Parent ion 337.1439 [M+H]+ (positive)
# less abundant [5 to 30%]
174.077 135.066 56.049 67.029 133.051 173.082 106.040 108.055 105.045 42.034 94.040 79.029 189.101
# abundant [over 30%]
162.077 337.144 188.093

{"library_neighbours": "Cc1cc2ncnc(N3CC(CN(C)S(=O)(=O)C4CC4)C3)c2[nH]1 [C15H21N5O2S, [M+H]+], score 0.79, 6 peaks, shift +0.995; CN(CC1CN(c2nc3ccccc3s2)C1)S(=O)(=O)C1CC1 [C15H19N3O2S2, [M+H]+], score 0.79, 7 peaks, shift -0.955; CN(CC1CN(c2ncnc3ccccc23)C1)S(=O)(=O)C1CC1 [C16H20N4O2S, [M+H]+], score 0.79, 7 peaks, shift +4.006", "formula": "C14H20N6O2S", "smiles": "CN(CC1CN(c2ncnc3ncn(C)c23)C1)S(=O)(=O)C1CC1", "instrument": "Orbitrap ID-X, MSn scans merged into one pseudo-MS2", "collision_energy": "stepped or merged NCE 20/40/45/60"}
